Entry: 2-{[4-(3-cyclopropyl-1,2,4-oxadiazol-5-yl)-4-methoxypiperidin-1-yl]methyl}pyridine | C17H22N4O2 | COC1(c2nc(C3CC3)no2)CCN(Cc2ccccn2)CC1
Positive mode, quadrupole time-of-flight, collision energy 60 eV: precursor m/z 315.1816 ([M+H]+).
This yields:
'65.0387': 7
'78.0338': 5
'80.0495': 15
'82.0650': 2
'92.0495': 100
'93.0570': 42
'95.0614': 5
'108.0444': 2
'117.0568': 3
'119.0609': 3
'121.0763': 29
'123.0556': 6
'130.0651': 4
'133.0761': 2
